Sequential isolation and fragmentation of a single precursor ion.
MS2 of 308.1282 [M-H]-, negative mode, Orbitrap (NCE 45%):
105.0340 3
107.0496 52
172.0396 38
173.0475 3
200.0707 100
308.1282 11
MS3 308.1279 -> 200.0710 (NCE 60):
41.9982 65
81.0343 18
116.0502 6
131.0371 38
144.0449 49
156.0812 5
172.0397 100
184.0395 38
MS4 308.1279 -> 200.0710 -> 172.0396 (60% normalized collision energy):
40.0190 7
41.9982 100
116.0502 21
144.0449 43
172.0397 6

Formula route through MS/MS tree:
C19H18NO3- -(C7H8O)-> C12H10NO2- -(C2H4)-> C10H6NO2-
Q: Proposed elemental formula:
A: C19H19NO3
Q: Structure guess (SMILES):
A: O=c1c(CCCOCc2ccccc2)c(O)[nH]c2ccccc12
